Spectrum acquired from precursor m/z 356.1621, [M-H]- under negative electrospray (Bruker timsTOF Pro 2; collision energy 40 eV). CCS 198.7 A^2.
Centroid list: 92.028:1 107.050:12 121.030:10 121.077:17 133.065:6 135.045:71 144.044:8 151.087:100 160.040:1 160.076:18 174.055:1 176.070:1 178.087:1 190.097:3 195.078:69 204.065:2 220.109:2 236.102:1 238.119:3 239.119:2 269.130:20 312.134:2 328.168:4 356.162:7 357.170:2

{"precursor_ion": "C19H22N3O4-", "formula": "C19H23N3O4", "rdbe": "10", "groups": "amide; phenol; benzene ring; morpholine; pyrazole", "smiles": "Cn1cc(C(=O)N2CCOC(c3cccc(O)c3)C2)c(C2CCOC2)n1"}
